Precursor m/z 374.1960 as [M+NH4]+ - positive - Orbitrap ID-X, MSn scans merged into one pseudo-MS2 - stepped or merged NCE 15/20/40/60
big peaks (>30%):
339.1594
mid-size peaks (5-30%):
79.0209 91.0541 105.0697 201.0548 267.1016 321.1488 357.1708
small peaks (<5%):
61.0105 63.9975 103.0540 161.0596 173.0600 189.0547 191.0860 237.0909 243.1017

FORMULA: C21H24O5
FRAGMENTS: 357.1708 C21H25O5+; 339.1594 C21H23O4+; 321.1488 C21H21O3+; 105.0697 C8H9+; 91.0541 C7H7+
DIAGNOSTIC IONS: 91.0541 = benzyl/tropylium
CLASS: Phenylpropanoids and polyketides / Stilbenes
SMILES: C1(C(C)(C)O)Cc2c(OC)cc(CCc3ccccc3)c(C(=O)O)c2O1
